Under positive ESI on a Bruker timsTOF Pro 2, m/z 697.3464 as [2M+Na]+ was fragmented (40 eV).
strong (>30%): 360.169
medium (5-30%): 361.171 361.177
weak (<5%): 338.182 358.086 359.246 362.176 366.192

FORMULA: C20H23N3O2
PRECURSOR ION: C40H46N6NaO4+
FRAGMENTS: 360.169 C20H23N3NaO2+
